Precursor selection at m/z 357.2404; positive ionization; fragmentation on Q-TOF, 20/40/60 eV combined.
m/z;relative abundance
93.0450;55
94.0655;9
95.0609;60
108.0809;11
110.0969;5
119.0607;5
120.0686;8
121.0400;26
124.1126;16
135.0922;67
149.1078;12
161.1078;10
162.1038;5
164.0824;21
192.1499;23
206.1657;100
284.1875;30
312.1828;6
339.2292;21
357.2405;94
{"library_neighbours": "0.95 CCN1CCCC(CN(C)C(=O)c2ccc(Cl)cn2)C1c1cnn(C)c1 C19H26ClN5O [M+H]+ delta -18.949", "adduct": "[M+H]+", "formula": "C19H28N6O", "smiles": "CCN1CCCC(CN(C)C(=O)c2cnc(C)cn2)C1c1cnn(C)c1", "name": "N-{[(2R,3S)-1-ethyl-2-(1-methyl-1H-pyrazol-4-yl)piperidin-3-yl]methyl}-N,5-dimethylpyrazine-2-carboxamide"}
